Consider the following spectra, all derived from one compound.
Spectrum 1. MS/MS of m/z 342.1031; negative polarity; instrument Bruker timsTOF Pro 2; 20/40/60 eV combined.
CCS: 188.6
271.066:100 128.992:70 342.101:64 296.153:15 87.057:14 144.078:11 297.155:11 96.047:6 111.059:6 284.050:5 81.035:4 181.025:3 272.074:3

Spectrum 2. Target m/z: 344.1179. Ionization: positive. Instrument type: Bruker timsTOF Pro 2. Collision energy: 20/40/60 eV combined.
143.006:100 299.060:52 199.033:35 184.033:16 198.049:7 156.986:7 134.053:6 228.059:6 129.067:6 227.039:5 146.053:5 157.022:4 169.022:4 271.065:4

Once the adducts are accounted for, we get 343.1104 from 342.1031 as [M-H]-, 343.1106 from 344.1179 as [M+H]+.
FORMULA: C15H19ClFN3O3
FRAGMENTS: from the [M-H]- precursor, 284.050 C13H12ClFNO3-, 271.066 C12H13ClFN2O2-, 144.078 C5H10N3O2-, 128.992 C6H3ClF-, 87.057 C3H7N2O-
SMILES: CCNC(=O)NC(=O)CNC1CCOC1c1ccc(Cl)c(F)c1
